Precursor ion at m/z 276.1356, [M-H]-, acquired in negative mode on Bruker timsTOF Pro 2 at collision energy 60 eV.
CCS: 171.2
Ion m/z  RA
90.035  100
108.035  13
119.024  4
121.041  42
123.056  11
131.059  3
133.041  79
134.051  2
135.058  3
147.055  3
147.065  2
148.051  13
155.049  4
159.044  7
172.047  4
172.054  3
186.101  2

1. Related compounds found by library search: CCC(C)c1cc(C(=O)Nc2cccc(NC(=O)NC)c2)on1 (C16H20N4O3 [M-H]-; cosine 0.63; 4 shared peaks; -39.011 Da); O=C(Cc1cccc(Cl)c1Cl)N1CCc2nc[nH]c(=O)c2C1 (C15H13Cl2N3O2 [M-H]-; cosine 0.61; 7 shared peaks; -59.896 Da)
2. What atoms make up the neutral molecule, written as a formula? C14H19N3O3
3. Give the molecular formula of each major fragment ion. 133.041 C7H5N2O-; 121.041 C6H5N2O-; 90.035 C6H4N-
4. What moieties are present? carboxylic acid, tertiary amine, pyrimidine
5. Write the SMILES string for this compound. CCOc1ncnc2c1CN(C(C(=O)O)C1CC1)CC2
6. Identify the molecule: 2-cyclopropyl-2-{4-ethoxy-5H,6H,7H,8H-pyrido[4,3-d]pyrimidin-6-yl}acetic acid
